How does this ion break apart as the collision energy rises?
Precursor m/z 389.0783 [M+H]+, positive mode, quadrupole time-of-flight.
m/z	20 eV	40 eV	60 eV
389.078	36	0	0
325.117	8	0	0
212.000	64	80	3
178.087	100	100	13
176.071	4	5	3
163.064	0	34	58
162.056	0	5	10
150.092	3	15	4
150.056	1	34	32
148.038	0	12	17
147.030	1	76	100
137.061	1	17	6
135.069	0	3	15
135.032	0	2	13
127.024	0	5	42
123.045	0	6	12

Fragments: 212.000 C6H5F3NO2S+, 148.038 C6H5F3N+
Formula: C16H15F3N2O4S
Smiles: COc1ccc2c(c1)N(S(=O)(=O)c1ccc(C(F)(F)F)nc1)CC(C)O2
